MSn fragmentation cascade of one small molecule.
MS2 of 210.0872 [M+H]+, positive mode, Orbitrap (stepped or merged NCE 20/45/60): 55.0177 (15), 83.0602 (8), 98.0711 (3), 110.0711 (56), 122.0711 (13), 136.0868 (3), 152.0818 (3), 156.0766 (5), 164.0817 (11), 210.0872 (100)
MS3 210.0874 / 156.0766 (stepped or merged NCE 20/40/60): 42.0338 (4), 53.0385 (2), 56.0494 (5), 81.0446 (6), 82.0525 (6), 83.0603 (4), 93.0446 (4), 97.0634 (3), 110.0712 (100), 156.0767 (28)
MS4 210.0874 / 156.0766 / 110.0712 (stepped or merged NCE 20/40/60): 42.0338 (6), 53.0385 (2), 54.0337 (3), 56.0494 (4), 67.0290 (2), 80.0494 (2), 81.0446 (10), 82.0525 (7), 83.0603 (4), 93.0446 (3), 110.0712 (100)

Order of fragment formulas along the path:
C9H12N3O3+, minus C3H2O gives C6H10N3O2+, minus CH2O2 gives C5H8N3+
Formula	C9H11N3O3
Smiles	Cc1cc2n(n1)CCC(=O)N2CC(=O)O
